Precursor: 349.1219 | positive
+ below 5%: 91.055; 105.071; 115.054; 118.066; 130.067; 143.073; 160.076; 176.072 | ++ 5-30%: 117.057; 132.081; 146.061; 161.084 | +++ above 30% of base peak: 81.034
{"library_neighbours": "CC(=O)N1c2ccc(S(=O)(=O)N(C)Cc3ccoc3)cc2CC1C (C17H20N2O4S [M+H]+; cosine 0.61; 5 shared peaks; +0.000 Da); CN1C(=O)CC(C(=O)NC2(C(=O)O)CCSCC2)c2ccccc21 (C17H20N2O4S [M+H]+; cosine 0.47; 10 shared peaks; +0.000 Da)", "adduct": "[M+H]+", "formula": "C17H20N2O4S", "fragments": "161.084 C10H11NO+; 146.061 C9H8NO+; 132.081 C9H10N+; 117.057 C8H7N+; 81.034 C5H5O+", "smiles": "CCN(Cc1ccoc1)S(=O)(=O)c1ccc2c(c1)C(C)(C)C(=O)N2", "instrument": "Bruker timsTOF Pro 2", "collision_energy": "60 eV", "ccs": "181.1"}
